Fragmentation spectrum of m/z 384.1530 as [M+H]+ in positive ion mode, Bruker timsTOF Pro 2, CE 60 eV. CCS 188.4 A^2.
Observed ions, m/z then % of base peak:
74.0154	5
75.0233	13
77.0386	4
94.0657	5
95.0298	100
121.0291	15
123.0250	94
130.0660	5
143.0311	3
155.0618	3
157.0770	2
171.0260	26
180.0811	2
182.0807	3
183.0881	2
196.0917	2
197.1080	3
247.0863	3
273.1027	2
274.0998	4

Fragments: 171.0260 C8H5F2O2+, 121.0291 C7H5O2+, 75.0233 C6H3+
Diagnostic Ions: 77.0386 = phenyl
Formula: C21H19F2N3O2
Smiles: Cc1c(C2CC2)nn(-c2ccccc2)c1NC(=O)c1ccccc1OC(F)F
